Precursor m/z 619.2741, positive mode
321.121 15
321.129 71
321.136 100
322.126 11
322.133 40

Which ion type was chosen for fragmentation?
[2M+Na]+
What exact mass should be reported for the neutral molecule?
298.1430
Provide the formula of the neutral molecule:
C16H18N4O2
Determine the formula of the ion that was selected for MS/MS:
C32H36N8NaO4+
Instrument:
Bruker timsTOF Pro 2
Collision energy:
20 eV
CCS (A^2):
235.2
